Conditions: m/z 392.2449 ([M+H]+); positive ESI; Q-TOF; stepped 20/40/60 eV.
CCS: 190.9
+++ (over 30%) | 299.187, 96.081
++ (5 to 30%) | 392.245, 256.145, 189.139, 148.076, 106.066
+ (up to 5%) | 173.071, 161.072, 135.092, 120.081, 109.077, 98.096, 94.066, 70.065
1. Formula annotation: C23H29N5O
2. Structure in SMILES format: c1ccc(C)c2nc(CN(C)C3CCN(CCc4ccncc4)CC3)cc(=O)n12
3. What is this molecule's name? 9-methyl-2-{[methyl({1-[2-(pyridin-4-yl)ethyl]piperidin-4-yl})amino]methyl}-4H-pyrido[1,2-a]pyrimidin-4-one
